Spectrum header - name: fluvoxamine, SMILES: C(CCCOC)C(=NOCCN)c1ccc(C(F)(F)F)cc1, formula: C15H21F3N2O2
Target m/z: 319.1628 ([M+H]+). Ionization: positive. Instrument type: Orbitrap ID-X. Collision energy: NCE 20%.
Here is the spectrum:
45.0335 4 C2H5O+
55.0542 3 C4H7+
62.0600 4 C2H8NO+
71.0490 100 C4H7O+
87.0804 12 C5H11O+
200.0682 7 C10H9F3N+
226.0839 5 C12H11F3N+
228.0995 4 C12H13F3N+
258.1099 4 C13H15F3NO+
259.1178 4 C13H16F3NO+
260.1255 2 C13H17F3NO+
